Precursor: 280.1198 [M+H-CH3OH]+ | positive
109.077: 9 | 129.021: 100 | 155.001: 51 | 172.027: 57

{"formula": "C15H22ClN3O2", "name": "1-(5-chloropyridin-3-yl)-3-[2-(4-methoxycyclohexyl)ethyl]urea", "smiles": "COC1CCC(CCNC(=O)Nc2cncc(Cl)c2)CC1", "instrument": "Bruker timsTOF Pro 2", "collision_energy": "20 eV"}
